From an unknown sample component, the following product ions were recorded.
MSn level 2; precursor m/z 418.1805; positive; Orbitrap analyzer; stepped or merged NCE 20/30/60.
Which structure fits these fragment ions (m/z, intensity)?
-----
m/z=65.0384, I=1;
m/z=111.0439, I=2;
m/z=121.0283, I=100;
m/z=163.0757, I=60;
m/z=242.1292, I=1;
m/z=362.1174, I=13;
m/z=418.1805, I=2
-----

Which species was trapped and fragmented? [M+H]+. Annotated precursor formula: C21H28N3O4S+. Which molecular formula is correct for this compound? C21H27N3O4S. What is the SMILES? CC(C)Oc1ccc(C(=O)Nc2nc3c(s2)CN(C(=O)OC(C)(C)C)CC3)cc1. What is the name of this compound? autogramin-2.
